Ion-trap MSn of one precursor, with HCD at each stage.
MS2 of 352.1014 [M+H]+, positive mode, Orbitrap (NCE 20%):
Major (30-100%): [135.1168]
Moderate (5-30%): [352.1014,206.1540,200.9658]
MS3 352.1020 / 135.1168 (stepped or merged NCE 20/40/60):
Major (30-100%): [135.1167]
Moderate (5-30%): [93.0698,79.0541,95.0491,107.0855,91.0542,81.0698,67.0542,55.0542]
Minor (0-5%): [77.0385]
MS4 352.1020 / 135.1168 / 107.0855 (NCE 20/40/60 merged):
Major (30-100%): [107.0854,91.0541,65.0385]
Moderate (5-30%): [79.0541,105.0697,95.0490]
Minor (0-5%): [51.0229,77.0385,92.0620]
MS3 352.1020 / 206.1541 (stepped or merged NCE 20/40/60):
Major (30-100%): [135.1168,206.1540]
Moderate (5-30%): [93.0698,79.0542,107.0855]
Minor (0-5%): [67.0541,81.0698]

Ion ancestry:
C16H23BrN3O+, minus C6H8BrN3O gives C10H15+, minus C2H4 gives C8H11+
C16H23BrN3O+, minus C3H3BrN2 gives C13H20NO+
Formula	C16H22BrN3O
Smiles	O=C(CCn1cc(Br)cn1)NC12CC3CC(CC(C3)C1)C2
